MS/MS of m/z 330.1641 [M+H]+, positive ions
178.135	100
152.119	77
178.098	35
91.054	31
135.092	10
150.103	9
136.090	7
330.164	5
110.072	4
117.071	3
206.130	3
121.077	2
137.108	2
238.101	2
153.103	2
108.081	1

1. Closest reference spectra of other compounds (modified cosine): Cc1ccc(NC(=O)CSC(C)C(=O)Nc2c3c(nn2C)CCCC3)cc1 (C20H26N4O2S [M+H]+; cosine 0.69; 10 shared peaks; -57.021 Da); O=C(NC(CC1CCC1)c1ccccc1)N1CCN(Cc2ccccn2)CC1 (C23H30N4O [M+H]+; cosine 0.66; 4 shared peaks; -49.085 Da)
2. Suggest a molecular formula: C18H23N3OS
3. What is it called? 2-(benzylsulfanyl)-N-(2-methyl-4,5,6,7-tetrahydro-2H-indazol-3-yl)propanamide
4. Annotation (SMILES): CC(SCc1ccccc1)C(=O)Nc1c2c(nn1C)CCCC2
5. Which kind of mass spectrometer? Bruker timsTOF Pro 2
6. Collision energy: 40 eV
7. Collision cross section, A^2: 176.4
